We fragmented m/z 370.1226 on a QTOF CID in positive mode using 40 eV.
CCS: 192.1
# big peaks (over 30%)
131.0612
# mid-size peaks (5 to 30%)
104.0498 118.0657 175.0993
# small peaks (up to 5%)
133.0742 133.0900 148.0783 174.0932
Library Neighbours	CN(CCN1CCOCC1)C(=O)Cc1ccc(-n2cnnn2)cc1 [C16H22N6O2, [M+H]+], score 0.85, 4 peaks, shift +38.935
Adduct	[M+H]+
Candidate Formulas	C19H19N3O3S (+1.7 ppm), C17H21F2N3S2 (+2.2 ppm), C18H21ClFNO4 (+2.7 ppm), C12H19F3N5O3P (-6.6 ppm); 102 CHNOPSFCl formulas within 10 ppm
Formula	C19H19N3O3S
Fragments	175.0993 C11H13NO+, 131.0612 C8H7N2+, 104.0498 C7H6N+
Smiles	c12cc[nH]c1ccc(NS(=O)(=O)c1ccc3c(c1)CC(C)N3C(C)=O)c2
